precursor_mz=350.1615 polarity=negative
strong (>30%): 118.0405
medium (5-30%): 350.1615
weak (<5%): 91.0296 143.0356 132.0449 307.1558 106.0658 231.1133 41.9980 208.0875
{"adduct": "[M-H]-", "formula": "C19H21N5O2", "rdbe": "12", "smiles": "Cc1cc(C(=O)NCC(C)C)ccc1NC(=O)c1ccc2[nH]ncc2n1", "instrument": "Orbitrap ID-X", "collision_energy": "NCE 45%"}
